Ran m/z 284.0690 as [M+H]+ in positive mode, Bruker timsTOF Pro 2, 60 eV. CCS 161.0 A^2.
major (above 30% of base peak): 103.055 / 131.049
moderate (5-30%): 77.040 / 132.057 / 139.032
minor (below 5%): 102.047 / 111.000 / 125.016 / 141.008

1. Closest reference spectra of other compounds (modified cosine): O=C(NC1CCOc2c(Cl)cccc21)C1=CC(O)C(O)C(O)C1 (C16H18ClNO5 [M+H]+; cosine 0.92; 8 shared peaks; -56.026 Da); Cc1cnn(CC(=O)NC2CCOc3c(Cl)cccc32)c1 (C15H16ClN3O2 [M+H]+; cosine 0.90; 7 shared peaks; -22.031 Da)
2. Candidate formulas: C9H15FNO6P (-1.3 ppm), C10H15ClFNO5 (-2.0 ppm), C13H14ClNO4 (+2.1 ppm), C7H15ClN5O3P (+5.7 ppm), C8H14ClF4NO3 (+6.7 ppm); 39 CHNOPSFCl formulas within 10 ppm
3. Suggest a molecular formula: C13H14ClNO4
4. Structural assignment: O=C(O)CCNC(=O)C1COc2ccc(Cl)cc2C1
